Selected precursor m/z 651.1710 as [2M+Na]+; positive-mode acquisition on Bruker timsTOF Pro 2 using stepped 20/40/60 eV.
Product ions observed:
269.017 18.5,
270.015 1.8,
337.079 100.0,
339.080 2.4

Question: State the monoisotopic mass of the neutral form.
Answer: 314.0901
Question: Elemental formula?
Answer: C14H16F2N2O2S
